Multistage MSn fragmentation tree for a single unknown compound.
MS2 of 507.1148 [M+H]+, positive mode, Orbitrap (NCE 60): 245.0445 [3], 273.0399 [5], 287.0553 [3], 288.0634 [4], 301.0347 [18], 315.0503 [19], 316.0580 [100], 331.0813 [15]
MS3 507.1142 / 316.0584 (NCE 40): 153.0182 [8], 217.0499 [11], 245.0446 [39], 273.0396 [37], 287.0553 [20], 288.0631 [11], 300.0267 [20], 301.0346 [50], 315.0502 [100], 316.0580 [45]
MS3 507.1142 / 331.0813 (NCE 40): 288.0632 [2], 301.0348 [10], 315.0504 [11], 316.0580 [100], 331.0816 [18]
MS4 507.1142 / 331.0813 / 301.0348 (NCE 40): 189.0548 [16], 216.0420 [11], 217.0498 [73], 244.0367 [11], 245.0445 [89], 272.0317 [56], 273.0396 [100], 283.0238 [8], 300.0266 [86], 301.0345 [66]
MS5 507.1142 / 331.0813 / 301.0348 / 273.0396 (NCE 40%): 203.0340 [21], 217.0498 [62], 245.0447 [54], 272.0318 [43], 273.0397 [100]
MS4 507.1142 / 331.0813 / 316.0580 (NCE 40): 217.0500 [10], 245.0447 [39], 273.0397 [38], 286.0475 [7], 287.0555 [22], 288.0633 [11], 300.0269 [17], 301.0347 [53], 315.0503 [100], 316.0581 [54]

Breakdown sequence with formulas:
C23H23O13+, minus C7H11O6 gives C16H12O7+
C23H23O13+, minus C6H8O6 gives C17H15O7+, minus C2H6 gives C15H9O7+, minus CO gives C14H9O6+
C23H23O13+, minus C6H8O6 gives C17H15O7+, minus CH3 gives C16H12O7+
1. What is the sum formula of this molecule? C23H22O13
2. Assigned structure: COc1cc(-c2oc3cc(OC4OC(C(=O)O)C(O)C(O)C4O)cc(O)c3c(=O)c2OC)ccc1O
